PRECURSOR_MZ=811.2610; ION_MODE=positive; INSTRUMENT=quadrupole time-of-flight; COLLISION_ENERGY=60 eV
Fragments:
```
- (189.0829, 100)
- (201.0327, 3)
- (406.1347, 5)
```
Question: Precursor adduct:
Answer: [2M+H]+
Question: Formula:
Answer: C18H20FN5O3S
Question: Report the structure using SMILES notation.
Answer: CNS(=O)(=O)c1cc(C(=O)NC(c2cccc(F)c2)c2nccn2C)n(C)c1
